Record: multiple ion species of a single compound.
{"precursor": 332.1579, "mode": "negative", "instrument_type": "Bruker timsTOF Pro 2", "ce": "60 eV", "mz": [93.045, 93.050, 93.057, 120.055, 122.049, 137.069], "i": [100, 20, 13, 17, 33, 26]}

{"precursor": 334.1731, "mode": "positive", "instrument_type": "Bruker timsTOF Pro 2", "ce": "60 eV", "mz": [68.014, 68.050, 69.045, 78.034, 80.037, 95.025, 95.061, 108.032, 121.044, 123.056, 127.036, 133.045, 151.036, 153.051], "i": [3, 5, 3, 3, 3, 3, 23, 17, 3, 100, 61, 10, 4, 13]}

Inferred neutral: 333.1652 from 332.1579 as [M-H]-; 333.1658 from 334.1731 as [M+H]+
FORMULA: C18H21F2N3O
FRAGMENTS: from the [M+H]+ precursor, 153.051 C9H7F2+; 127.036 C7H5F2+; 123.056 C6H7N2O+; 108.032 C5H4N2O+; 95.061 C5H7N2+
SMILES: CCc1[nH]ncc1C(=O)N1CCC(Cc2cc(F)cc(F)c2)CC1
